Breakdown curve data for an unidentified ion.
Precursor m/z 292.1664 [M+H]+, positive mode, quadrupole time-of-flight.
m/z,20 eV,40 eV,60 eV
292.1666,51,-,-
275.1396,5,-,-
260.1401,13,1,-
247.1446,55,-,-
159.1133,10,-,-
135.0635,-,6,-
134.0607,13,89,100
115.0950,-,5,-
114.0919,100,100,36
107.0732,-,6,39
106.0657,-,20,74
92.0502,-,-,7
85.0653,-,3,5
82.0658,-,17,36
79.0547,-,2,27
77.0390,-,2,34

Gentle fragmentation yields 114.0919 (C6H12NO+) as the main ion, while stronger fragmentation makes 134.0607 (C8H8NO+) the main ion.
Molecular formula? C15H21N3O3. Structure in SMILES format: COCC1(C(N)=O)CCCN1C(=O)Cc1ccc(C)nc1. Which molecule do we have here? 2-(methoxymethyl)-1-[2-(6-methylpyridin-3-yl)acetyl]pyrrolidine-2-carboxamide.
